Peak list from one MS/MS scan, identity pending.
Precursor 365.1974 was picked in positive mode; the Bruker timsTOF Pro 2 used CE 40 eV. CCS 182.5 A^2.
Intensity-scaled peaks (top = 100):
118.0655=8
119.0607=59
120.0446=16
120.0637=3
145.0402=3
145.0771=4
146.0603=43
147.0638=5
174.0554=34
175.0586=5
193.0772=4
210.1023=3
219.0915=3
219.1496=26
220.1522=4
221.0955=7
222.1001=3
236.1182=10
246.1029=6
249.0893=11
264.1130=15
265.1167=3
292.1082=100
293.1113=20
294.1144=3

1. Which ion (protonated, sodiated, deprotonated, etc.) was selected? [M+H]+
2. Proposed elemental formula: C21H24N4O2
3. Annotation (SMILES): CCN(CC)C(=O)c1cccc(NC(=O)C(C)n2cnc3ccccc32)c1
